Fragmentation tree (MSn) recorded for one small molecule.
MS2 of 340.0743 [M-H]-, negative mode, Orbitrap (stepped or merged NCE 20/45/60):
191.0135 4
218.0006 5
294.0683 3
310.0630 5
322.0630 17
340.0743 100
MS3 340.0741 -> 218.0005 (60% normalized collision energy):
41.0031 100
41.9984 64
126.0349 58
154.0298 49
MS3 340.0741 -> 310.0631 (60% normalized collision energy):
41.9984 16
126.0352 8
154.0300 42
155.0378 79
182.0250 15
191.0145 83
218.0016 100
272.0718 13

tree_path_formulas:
C19H15ClNO3- -(C8H10O)-> C11H5ClNO2-
C19H15ClNO3- -(CH2O)-> C18H13ClNO2-
Formula: C19H16ClNO3
Smiles: c1c(C)cccc1C(=O)Nc1ccc(-c2ccc(CO)o2)c(Cl)c1
